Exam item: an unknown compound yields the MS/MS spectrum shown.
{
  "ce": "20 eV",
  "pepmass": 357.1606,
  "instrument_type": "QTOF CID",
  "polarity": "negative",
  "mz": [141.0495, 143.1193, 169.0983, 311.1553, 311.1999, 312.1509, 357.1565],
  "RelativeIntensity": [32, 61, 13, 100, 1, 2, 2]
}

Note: [M+HCOO]- assumed; M = 357.1606 - 44.9982 = 312.1624 Da.
29 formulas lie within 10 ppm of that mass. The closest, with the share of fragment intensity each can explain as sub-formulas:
C14H21F5N2 -0.3 ppm, 83%
C12H18F2N8 +0.5 ppm, 83%
C22H20N2 -0.8 ppm, 83%
C14H24N4O2S +1.3 ppm, 98%
C12H26FN2O4P +3.1 ppm, 84%
C14H24N4O2S is favoured by the fragmentation data (+1.3 ppm; RDBE 5).
How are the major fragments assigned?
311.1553 C14H23N4O2S-, loss of formic acid from the adduct (CH2O2)
169.0983 C8H13N2O2-, loss of C7H12N2O2S
143.1193 C7H15N2O-, loss of C8H10N2O3S
141.0495 C6H9N2S-, loss of C9H16N2O4
Final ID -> Cc1nc(C(C)NC(=O)NC(C)C(=O)NC(C)(C)C)cs1 | C14H24N4O2S
